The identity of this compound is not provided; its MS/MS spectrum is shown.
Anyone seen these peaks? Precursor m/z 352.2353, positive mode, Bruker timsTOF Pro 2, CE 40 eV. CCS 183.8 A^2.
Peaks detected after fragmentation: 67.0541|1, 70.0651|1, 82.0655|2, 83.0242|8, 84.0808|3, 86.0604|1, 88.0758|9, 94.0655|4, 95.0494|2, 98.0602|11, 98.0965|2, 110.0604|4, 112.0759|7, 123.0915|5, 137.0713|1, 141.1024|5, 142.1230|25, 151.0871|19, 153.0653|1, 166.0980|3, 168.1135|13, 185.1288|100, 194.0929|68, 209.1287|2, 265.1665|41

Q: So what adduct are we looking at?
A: [M+H]+
Q: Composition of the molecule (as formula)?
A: C17H29N5O3
Q: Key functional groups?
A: tertiary amine; urea; piperidine; morpholine
Q: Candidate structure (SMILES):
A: Cc1noc(C2CCN(C(=O)NC(C)C(C)N3CCOCC3)CC2)n1
